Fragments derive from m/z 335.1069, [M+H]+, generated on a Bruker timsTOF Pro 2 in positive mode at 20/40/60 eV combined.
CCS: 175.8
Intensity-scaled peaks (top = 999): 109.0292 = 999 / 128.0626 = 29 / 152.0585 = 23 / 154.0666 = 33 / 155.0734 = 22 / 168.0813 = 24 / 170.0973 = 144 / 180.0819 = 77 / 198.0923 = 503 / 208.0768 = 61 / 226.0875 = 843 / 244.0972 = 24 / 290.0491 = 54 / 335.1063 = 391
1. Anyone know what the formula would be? C16H18N2O4S
2. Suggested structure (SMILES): CCNS(=O)(=O)c1ccc2c(c1)N(C(=O)c1ccoc1C)CC2
3. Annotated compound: N-ethyl-1-(2-methylfuran-3-carbonyl)-2,3-dihydro-1H-indole-6-sulfonamide
